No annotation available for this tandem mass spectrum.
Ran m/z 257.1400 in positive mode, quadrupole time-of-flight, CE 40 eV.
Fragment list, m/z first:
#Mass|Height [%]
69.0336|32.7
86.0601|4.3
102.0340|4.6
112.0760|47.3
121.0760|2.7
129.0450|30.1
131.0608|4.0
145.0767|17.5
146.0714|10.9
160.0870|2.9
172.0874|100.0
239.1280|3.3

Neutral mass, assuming [M+H]+: 257.1400 - 1.0073 = 256.1327 Da.
Of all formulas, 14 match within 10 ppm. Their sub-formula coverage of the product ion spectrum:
C14H16N4O +1.2 ppm, 100%
C9H16F4N4 +6.3 ppm, 38%
C7H13FN10 +7.2 ppm, 66%
Assigning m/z 239.1280 as C14H15N4+ works for C14H16N4O; the same peak has no subformula in C7H13FN10.
The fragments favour C14H16N4O (+1.2 ppm; RDBE 9).
Main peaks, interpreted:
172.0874 C10H10N3+, loss of C4H7NO
146.0714 C8H8N3+, loss of C6H9NO
131.0608 C8H7N2+, loss of C6H10N2O
129.0450 C8H5N2+, loss of C6H12N2O
112.0760 C6H10NO+, loss of C8H7N3
86.0601 C4H8NO+, loss of C10H9N3
69.0336 C4H5O+, loss of C10H12N4
Substructure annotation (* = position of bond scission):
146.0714 *N(*)c1cnc2ccccc2n1
131.0608 *c1cnc2ccccc2n1
129.0450 *c1cnc2ccccc2n1
112.0760 *CCNC(=O)CC(*)C
Taken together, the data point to 7-methyl-1-(quinoxalin-2-yl)-1,4-diazepan-5-one (C14H16N4O; CC1CC(=O)NCCN1c1cnc2ccccc2n1).
